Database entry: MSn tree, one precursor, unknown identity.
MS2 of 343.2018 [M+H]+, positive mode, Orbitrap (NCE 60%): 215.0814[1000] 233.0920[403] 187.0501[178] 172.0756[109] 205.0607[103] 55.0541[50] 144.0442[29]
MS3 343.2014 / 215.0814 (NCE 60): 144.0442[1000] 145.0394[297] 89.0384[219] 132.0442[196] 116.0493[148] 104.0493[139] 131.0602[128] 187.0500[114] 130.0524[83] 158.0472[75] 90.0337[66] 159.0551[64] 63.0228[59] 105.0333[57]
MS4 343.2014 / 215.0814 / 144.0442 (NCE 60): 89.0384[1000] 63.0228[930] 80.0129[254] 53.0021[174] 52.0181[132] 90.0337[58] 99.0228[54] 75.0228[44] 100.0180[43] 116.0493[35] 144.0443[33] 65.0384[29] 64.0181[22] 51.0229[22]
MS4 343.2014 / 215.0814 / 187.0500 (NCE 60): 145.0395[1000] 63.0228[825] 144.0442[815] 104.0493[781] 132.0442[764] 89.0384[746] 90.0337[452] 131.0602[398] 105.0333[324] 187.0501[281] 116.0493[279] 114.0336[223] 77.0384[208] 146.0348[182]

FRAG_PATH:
C20H27N2O3+, minus C8H16O gives C12H11N2O2+, minus C2H4 gives C10H7N2O2+
formula	C20H26N2O3
smiles	n1cc(C(=O)OCC)c(NC2CCCCC2)c2cc(OCC)ccc12
name	ethyl 4-(cyclohexylamino)-6-ethoxy-3-quinolinecarboxylate
